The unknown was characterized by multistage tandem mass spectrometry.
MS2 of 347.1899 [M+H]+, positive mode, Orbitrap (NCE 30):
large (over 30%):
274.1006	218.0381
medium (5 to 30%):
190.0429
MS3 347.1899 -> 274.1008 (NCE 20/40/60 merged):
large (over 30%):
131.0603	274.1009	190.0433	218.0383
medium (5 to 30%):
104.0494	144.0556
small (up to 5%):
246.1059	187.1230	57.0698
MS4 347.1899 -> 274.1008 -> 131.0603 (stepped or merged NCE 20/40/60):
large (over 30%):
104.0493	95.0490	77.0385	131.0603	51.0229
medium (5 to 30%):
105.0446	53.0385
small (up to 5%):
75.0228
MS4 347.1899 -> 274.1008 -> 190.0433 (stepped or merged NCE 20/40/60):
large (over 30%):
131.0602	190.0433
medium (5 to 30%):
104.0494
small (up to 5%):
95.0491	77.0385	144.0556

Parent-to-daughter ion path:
C18H27N4OS+ -(C4H11N)-> C14H16N3OS+ -(C6H9NOS)-> C8H7N2+
C18H27N4OS+ -(C4H11N)-> C14H16N3OS+ -(C5H8O)-> C9H8N3S+
{"formula": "C18H26N4OS", "smiles": "CCCCNc1nc(SCC(=O)NC(C)CC)nc2ccccc12"}
